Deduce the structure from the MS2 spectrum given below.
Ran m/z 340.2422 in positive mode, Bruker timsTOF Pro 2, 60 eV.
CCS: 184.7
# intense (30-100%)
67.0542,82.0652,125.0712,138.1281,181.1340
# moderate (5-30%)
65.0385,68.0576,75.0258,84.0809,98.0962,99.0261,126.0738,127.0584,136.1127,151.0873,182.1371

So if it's [M+H]+, the molecule itself is 340.2422 - 1.0073 = 339.2349 Da.
10 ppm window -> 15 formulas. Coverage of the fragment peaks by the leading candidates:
C18H33N3OS +1.4 ppm, 94%
C18H30FN3O2 +8.0 ppm, 85%
C15H29N7O2 -9.9 ppm, 87%
Alternative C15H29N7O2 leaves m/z 75.0258 unexplained; C18H33N3OS annotates it as C3H7S+.
Since C18H33N3OS explains more fragment intensity than any rival, it was chosen (+1.4 ppm, RDBE 4).
Explained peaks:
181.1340 C10H17N2O+, loss of C8H17NS
138.1281 C9H16N+, loss of C9H18N2OS
125.0712 C6H9N2O+, loss of C12H25NS
84.0809 C5H10N+, loss of C13H24N2OS; tetrahydropyridinium (piperidine type)
82.0652 C5H8N+, loss of C13H26N2OS
75.0258 C3H7S+, loss of C15H27N3O
67.0542 C5H7+, loss of C13H27N3OS
Substructures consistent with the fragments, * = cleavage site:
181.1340 *C(=O)NC1CCN(CC(=C)C)CC1
138.1281 *C1CCN(CC(=C)C)CC1
125.0712 *C(=O)NC1CCN(*)CC1
75.0258 *C(*)SCC
Taken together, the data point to C1CN(CC(=C)C)CCC1NC(=O)N(C)C1CCC(SCC)C1 (C18H33N3OS).
